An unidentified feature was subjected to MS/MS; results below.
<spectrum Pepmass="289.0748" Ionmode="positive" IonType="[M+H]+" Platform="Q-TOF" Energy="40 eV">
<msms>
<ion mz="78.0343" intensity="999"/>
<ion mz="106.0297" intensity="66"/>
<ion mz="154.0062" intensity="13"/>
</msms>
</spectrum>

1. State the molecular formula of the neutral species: C15H13ClN2O2
2. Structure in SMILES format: CC1CN(C(=O)c2ccccn2)c2cc(Cl)ccc2O1
